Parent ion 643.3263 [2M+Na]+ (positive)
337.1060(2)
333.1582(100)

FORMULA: C19H22N2O2
FRAGMENTS: 333.1582 C19H22N2NaO2+
INSTRUMENT: Bruker timsTOF Pro 2
COLLISION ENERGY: stepped 20/40/60 eV
CCS: 250.6
